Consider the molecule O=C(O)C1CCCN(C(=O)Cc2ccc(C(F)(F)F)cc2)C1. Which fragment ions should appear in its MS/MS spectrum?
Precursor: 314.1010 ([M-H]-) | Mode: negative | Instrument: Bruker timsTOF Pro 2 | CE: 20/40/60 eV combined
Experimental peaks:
dominant, over 30%	128.0714 [C6H10NO2-]
intermediate, 5 to 30%	185.0223 [C9H4F3O-] 314.1025 [C15H15F3NO3-]
minor, up to 5%	145.0090 [C9H2FO-] 165.0162 [C9H3F2O-]
